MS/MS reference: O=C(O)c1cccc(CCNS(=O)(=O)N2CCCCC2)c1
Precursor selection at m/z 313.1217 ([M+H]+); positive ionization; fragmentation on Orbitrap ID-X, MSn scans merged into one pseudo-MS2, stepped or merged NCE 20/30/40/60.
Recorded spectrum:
313.122 : 0.10 | 295.111 : 1.00 | 231.149 : 0.24 | 148.043 : 0.17 | 146.027 : 0.09 | 105.070 : 0.18 | 103.054 : 0.10 | 100.076 : 0.14 | 98.060 : 0.21 | 91.054 : 0.10 | 84.081 : 0.81 | 83.073 : 0.39 | 82.065 : 0.17 | 70.065 : 0.17 | 56.049 : 0.14 | 55.054 : 0.08
